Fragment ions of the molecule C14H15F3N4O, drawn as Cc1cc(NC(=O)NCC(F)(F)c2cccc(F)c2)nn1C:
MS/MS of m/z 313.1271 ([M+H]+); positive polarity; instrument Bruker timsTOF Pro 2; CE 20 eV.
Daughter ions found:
strong (>30%): 273.1153 [C14H14FN4O+] 138.0667 [C6H8N3O+] 293.1216 [C14H15F2N4O+]
medium (5-30%): 313.1280 [C14H16F3N4O+] 156.0624 [C8H8F2N+] 136.0560 [C8H7FN+]
Ion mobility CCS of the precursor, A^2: 174.1
